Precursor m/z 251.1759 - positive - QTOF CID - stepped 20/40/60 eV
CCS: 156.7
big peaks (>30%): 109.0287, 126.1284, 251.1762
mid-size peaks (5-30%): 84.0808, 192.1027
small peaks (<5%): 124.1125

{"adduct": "[M+H]+", "formula": "C14H22N2O2", "smiles": "Cc1occc1C(=O)NC1CCN(C(C)C)CC1"}
